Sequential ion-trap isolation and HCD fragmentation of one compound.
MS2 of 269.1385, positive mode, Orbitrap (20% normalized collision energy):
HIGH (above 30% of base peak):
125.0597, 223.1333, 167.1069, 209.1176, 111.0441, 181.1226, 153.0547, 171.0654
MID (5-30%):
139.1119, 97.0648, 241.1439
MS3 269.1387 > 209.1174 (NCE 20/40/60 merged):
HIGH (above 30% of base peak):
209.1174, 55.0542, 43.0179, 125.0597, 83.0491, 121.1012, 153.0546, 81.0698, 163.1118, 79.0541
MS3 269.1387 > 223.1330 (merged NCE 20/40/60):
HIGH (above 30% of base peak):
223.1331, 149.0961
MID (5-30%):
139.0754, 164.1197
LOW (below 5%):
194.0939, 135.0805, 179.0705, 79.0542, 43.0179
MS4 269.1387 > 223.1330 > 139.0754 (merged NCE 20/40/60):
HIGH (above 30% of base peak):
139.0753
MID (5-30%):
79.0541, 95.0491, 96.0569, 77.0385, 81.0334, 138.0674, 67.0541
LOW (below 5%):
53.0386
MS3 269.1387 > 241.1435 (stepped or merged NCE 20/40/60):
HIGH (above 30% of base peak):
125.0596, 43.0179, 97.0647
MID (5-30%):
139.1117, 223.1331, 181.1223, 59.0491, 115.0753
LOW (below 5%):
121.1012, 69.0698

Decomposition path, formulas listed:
C14H21O5+ -(C2H4O2)-> C12H17O3+
C14H21O5+ -(CH2O2)-> C13H19O3+ -(C5H8O)-> C8H11O2+
C14H21O5+ -(CO)-> C13H21O4+
Name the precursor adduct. [M+H-H2O]+. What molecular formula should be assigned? C14H22O6. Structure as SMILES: CCC(C)(C(=O)CC1C(=O)OC(C)(O)C1C)C(=O)OC. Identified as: methyl 2-ethyl-4-[(3R,4R,5S)-5-hydroxy-4,5-dimethyl-2-oxooxolan-3-yl]-2-methyl-3-oxobutanoate.
